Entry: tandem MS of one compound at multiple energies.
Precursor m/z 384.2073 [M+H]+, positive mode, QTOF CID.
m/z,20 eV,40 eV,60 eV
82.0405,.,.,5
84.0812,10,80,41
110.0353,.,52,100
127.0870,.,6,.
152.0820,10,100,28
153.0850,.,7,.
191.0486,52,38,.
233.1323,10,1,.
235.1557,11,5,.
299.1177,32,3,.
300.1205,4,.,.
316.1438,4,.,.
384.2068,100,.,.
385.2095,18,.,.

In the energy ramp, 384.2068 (C17H30N5O3S+) starts as the base peak and 110.0353 (C4H4N3O+) ends as it.
- Propose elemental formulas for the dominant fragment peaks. 299.1177 C12H19N4O3S+; 235.1557 C12H19N4O+; 233.1323 C10H21N2O2S+; 191.0486 C6H11N2O3S+; 152.0820 C7H10N3O+; 110.0353 C4H4N3O+; 84.0812 C5H10N+
- What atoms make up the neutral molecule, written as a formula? C17H29N5O3S
- Inferred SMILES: CCCn1cc(NC(=O)N2CCCC(S(=O)(=O)NC3CCCC3)C2)cn1
